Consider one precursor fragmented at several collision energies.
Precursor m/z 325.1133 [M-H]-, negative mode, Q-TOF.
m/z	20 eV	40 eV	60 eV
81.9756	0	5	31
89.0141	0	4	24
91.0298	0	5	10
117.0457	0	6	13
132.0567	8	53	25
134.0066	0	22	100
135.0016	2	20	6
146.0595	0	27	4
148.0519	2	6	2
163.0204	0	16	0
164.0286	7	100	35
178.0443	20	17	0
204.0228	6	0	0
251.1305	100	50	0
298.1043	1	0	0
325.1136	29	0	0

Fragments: 178.0443 C8H8N3S-, 164.0286 C7H6N3S-, 146.0595 C9H8NO-, 135.0016 C6H3N2S-, 134.0066 C7H4NS-, 132.0567 C7H6N3-, 117.0457 C7H5N2-, 81.9756 C3NS-
Formula: C17H18N4OS
Smiles: c1(SCC(=O)NCc2cccc(C)c2)nnc(C)c(C)c1C#N
Name: 2-[(4-cyano-5,6-dimethylpyridazin-3-yl)sulfanyl]-N-[(3-methylphenyl)methyl]acetamide
